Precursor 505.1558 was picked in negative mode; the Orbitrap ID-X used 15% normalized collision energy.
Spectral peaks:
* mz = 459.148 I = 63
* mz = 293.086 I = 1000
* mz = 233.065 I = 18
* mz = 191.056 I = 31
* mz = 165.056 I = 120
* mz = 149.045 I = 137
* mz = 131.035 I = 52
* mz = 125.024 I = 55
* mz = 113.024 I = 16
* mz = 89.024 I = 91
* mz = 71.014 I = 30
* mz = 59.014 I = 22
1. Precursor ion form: [M+HCOO]-
2. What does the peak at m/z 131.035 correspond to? C5H7O4-
3. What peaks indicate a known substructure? 59.014 = acetate or sugar cross-ring ion
4. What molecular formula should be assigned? C20H28O12
5. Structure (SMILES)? COc1cc(C(C)=O)ccc1OC1OC(COC2OCC(O)C(O)C2O)C(O)C(O)C1O
6. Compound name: Neolloydosin
